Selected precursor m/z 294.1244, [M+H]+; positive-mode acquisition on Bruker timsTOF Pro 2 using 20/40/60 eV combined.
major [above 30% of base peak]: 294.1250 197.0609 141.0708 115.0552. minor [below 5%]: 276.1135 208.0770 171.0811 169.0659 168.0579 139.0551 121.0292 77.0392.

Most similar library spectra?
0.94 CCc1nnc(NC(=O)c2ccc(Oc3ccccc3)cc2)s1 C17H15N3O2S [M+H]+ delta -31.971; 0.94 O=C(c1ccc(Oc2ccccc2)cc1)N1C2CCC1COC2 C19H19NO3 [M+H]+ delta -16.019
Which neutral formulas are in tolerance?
C17H15N3O2 (+2.4 ppm), C6H18ClF2N7O2 (-2.5 ppm), C12H13F2N7 (-10.0 ppm); 28 CHNOPSFCl formulas within 10 ppm
Predicted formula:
C17H15N3O2
Interpreted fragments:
197.0609 C13H9O2+, 169.0659 C12H9O+, 141.0708 C11H9+
Functional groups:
amide, benzene ring, pyrazole
In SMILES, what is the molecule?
Cn1cc(NC(=O)c2ccc(Oc3ccccc3)cc2)cn1
Name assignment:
N-(1-methyl-1H-pyrazol-4-yl)-4-phenoxybenzamide
